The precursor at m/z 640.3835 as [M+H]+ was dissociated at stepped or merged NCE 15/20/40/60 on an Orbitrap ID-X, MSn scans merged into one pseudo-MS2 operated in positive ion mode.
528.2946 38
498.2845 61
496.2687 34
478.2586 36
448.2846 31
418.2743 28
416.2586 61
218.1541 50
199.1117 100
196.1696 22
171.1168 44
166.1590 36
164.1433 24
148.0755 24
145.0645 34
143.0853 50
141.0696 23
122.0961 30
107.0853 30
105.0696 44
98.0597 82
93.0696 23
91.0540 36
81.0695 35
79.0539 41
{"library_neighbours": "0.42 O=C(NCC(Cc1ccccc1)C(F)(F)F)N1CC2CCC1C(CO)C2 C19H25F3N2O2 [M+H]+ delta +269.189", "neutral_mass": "639.3771", "formula": "C37H53NO8", "class": "Macrolides and analogues / Milbemycins", "smiles": "CON=C1CC2(CC3CC(CC=C(C)CC(C)C=CC=C4COC5C(O)C(C)=CC(C(=O)O3)C45O)O2)OC(C(C)=CC(C)C)C1C", "name": "Moxidectin"}
